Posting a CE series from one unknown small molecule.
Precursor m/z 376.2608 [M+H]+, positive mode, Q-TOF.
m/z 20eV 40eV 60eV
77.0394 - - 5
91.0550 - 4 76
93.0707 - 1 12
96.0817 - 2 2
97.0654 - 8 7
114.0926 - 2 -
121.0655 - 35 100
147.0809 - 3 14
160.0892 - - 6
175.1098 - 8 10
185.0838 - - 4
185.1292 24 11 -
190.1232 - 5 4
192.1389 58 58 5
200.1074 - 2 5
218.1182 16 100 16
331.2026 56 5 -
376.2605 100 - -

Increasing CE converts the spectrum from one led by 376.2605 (C21H34N3O3+) to one led by 121.0655 (C8H9O+).
Can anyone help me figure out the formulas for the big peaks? 331.2026 C19H27N2O3+, 218.1182 C13H16NO2+, 192.1389 C12H18NO+, 185.1292 C9H17N2O2+, 147.0809 C10H11O+, 121.0655 C8H9O+, 93.0707 C7H9+, 91.0550 C7H7+. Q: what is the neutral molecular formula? C21H33N3O3. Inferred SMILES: c1ccc(CC2CCCN2C(=O)NCC2(N(C)C)CCOCC2)c(OC)c1. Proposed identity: N-{[4-(dimethylamino)oxan-4-yl]methyl}-2-[(2-methoxyphenyl)methyl]pyrrolidine-1-carboxamide.
